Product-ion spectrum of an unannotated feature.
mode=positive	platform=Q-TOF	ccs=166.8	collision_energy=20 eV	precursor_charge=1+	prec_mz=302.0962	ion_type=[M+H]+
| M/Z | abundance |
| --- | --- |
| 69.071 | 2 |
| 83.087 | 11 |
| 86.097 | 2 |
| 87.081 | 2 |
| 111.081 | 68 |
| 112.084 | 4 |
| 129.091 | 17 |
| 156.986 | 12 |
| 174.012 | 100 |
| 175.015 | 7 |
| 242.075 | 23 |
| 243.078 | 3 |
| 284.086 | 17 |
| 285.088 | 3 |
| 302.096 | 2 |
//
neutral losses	C2H4O2 (acetic acid) to 242.075
formula	C14H17ClFNO3
smiles	CC(C)C(C)(CC(=O)O)NC(=O)c1ccc(Cl)c(F)c1
